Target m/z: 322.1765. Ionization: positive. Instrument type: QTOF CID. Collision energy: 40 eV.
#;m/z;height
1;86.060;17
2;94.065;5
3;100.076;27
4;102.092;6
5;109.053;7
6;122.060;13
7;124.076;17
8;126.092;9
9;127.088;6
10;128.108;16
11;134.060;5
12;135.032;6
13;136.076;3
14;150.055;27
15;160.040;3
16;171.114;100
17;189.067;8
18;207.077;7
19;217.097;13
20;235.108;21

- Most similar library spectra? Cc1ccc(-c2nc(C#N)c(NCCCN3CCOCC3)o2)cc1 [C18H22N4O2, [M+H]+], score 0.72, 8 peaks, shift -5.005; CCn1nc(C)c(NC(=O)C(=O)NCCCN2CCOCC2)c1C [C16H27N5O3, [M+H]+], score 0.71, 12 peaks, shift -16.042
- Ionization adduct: [M+H]+
- Which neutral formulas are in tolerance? C16H23N3O4 (+1.1 ppm), C14H20FN7O (-6.6 ppm), C16H26ClF2NO (+6.6 ppm); 25 CHNOPSFCl formulas within 10 ppm
- Formula: C16H23N3O4
- Hydrogen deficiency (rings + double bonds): 7
- Propose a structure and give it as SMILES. C(=O)(Nc1ccccc1OC)C(=O)NCCCN1CCOCC1
